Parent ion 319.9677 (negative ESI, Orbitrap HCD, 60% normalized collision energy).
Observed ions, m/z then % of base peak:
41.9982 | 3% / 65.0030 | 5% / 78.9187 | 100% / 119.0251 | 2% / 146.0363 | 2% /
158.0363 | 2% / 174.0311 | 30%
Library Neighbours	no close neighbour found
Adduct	[M-H]-
Formula	C12H8BrN3O3
Fragments	174.0311 C8H4N3O2-; 78.9187 Br-; 65.0030 C4HO-; 41.9982 CNO-
Smiles	O=C(Nc1ccc2[nH]c(=O)[nH]c2c1)c1ccc(Br)o1
